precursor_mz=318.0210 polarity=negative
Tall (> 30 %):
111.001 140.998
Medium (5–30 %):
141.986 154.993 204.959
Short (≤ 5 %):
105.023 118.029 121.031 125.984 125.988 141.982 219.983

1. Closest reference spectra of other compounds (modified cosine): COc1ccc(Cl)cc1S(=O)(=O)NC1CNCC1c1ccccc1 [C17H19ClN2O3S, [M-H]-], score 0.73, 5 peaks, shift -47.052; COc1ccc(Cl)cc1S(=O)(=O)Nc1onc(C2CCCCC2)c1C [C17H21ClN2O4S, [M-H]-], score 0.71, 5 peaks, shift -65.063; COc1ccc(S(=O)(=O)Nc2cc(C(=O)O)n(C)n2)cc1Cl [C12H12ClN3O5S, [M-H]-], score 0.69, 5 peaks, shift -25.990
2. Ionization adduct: [M-H]-
3. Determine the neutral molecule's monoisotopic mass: 319.0281
4. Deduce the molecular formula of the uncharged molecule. C12H14ClNO5S
5. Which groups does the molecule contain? carboxylic acid, methoxy, sulfonamide, benzene ring, aryl chloride
6. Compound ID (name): 2-(3-chloro-4-methoxybenzenesulfonamido)pent-4-enoic acid
7. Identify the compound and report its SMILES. C=CCC(NS(=O)(=O)c1ccc(OC)c(Cl)c1)C(=O)O
8. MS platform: Bruker timsTOF Pro 2
9. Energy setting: 60 eV
10. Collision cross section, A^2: 169.5
